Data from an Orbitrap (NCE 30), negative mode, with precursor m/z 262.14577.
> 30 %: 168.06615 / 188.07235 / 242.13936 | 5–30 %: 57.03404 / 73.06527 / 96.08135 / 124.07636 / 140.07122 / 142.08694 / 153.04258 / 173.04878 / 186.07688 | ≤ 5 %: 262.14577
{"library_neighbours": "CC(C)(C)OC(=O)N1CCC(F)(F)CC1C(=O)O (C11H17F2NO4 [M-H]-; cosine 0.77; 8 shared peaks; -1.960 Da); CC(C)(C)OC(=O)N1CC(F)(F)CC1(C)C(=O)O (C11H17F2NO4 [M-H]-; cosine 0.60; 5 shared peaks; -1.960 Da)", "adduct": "[M-H]-", "neutral_mass": "263.1533", "candidate_formulas": "C12H22FNO4 (-0.9 ppm), C15H21NO3 (+3.4 ppm), C13H23F2NS (+4.3 ppm); 4 CHNOPSFCl formulas within 5 ppm", "formula": "C12H22FNO4", "fragments": "242.13936 C12H20NO4-; 188.07235 C8H11FNO3-; 186.07688 C8H12NO4-; 168.06615 C8H10NO3-; 140.07122 C7H10NO2-; 124.07636 C7H10NO-; 96.08135 C6H10N-; 73.06527 C4H9O-", "smiles": "CN(C(=O)OC(C)(C)C)C(CC(C)(C)F)C(=O)O"}
